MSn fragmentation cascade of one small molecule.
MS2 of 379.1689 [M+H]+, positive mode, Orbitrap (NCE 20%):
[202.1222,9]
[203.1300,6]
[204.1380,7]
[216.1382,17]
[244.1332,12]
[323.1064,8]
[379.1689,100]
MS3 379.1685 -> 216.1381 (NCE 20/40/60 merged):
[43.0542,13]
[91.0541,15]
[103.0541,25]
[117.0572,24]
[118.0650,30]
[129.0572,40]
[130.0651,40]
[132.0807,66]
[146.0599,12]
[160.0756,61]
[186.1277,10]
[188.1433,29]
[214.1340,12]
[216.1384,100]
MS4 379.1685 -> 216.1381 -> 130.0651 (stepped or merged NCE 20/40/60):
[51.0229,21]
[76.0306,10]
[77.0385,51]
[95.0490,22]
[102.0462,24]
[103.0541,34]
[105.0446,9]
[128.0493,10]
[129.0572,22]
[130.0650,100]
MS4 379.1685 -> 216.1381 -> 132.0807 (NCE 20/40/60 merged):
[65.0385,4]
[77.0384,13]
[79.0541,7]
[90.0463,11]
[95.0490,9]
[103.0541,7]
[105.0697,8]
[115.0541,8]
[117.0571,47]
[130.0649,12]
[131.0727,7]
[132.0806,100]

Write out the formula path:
C19H27N2O4S+ -(C5H9NO3S)-> C14H18NO+ -(C5H10O)-> C9H8N+
C19H27N2O4S+ -(C5H9NO3S)-> C14H18NO+ -(C5H8O)-> C9H10N+
formula	C19H26N2O4S
name	EiM08-38392
smiles	CC(C)CCn1ccc2c(OCC(=O)NC3CCS(=O)(=O)C3)cccc21
